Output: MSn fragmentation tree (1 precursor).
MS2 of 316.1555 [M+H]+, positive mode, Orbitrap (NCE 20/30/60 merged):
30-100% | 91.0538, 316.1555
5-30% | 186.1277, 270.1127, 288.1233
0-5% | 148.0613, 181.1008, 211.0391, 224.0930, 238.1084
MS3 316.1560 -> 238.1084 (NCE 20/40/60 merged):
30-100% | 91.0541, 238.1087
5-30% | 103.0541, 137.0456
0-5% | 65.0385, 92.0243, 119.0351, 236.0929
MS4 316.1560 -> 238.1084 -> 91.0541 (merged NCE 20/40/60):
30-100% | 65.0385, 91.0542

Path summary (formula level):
C19H18N5+ -(C6H6)-> C13H12N5+ -(C6H5N5)-> C7H7+
formula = C19H17N5
smiles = N#Cc1cnc(N(Cc2ccccc2)Cc2ccccc2)nc1N
name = 4-amino-2-(dibenzylamino)-5-pyrimidinecarbonitrile
